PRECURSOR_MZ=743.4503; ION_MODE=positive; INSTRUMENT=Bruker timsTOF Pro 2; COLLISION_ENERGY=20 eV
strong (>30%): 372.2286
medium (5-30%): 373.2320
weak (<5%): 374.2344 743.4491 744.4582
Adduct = [2M+H]+
Neutral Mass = 371.2209
Formula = C21H29N3O3
